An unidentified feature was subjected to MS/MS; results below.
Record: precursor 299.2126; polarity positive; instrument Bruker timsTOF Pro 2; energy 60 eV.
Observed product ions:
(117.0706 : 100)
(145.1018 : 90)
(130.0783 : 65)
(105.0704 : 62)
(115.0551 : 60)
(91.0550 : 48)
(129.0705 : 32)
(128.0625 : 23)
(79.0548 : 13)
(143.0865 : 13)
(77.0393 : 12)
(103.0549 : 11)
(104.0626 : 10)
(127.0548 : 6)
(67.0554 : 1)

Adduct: [M+H]+
Neutral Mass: 298.2045
Precursor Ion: C19H27N2O+
Fragments: 145.1018 C11H13+; 130.0783 C10H10+; 117.0706 C9H9+
Diagnostic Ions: 91.0550 = benzyl/tropylium, 77.0393 = phenyl
Formula: C19H26N2O
Rdbe: 8
Groups: amide; tertiary amine; benzene ring; pyrrolidine
Smiles: O=C(NC1CC1)C1CCCN1Cc1ccc2c(c1)CCCC2
